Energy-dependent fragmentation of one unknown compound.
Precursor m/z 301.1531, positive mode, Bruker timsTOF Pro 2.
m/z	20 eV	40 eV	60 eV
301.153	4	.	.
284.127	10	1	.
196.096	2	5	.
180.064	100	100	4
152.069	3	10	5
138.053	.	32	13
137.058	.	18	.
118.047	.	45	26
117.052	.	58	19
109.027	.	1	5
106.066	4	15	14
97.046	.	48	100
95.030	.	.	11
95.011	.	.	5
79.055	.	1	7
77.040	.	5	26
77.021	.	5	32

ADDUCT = [M+H]+
FRAGMENTS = 180.064 C7H9F3NO+, 152.069 C6H9F3N+, 138.053 C5H7F3N+, 137.058 C6H8F3+, 118.047 C5H6F2N+, 117.052 C6H7F2+, 77.021 C3H3F2+
FORMULA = C15H19F3N2O
SMILES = NC(CC(=O)N1CCC(C(F)(F)F)CC1)c1ccccc1
